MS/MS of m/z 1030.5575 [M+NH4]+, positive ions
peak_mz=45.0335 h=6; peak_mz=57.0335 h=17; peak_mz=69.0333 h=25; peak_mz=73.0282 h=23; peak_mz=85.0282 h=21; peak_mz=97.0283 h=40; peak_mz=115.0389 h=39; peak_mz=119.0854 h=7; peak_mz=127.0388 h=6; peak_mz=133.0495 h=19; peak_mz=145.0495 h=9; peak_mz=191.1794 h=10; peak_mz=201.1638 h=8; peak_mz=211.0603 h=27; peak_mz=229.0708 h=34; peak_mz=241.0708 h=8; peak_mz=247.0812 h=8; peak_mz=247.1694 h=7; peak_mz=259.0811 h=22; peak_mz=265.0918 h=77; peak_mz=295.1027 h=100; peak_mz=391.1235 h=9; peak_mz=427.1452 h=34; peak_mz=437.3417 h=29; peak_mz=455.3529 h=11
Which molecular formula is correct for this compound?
C51H80O20
Main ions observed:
295.1027 C11H19O9+, 265.0918 C10H17O8+, 97.0283 C5H5O2+
What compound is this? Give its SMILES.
C=C1CCC2(C(=O)O)CCC3(C)C(=CCC4C5(C)CCC(OC6OC(COC7OCC(O)C(OC8OCC(O)C(O)C8O)C7O)C(OC7OCC(O)C(O)C7O)C(O)C6O)C(C)(C)C5CCC43C)C2C1C
MS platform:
Orbitrap ID-X, MSn scans merged into one pseudo-MS2
Energy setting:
stepped or merged NCE 15/20/40/60
